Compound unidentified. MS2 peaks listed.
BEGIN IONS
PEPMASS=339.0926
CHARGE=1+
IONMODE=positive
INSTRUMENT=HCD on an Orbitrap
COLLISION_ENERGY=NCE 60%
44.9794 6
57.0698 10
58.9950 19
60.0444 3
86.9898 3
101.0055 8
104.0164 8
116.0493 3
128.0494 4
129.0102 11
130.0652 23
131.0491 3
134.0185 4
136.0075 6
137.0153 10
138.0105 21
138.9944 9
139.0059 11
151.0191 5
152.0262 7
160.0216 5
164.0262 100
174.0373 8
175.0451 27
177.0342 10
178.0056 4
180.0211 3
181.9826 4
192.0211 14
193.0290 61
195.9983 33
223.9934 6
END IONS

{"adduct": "[M+H]+", "formula": "C16H19ClN2O2S", "smiles": "CC(C)(C)NC(=O)CSCc1cc(-c2ccc(Cl)cc2)no1"}
